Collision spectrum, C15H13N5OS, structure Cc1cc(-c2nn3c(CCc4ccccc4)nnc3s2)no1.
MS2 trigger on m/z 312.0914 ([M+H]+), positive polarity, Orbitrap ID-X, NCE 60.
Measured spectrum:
43.018 (153), 44.979 (81), 57.987 (137), 83.990 (604), 91.054 (384, C7H7+), 94.040 (71), 109.039 (152), 123.042 (69), 126.000 (999), 131.015 (101), 132.080 (66), 221.037 (674, C8H7N5OS+)
